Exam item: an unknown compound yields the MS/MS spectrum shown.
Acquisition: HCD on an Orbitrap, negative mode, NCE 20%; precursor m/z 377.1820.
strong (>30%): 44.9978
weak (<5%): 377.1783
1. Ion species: [M+HCOO]-
2. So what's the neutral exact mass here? 332.1835
3. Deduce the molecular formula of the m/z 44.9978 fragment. CHO2-
4. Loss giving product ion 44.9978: C16H28O7
5. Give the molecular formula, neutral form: C16H28O7
6. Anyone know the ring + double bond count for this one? 3
7. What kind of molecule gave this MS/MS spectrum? Lipids and lipid-like molecules > Fatty Acyls > Fatty acyl glycosides
8. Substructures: alcohol; glycoside
9. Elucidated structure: C=CC(C)(O)CCC=C(C)COC1OC(CO)C(O)C(O)C1O
10. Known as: Betulalbuside A
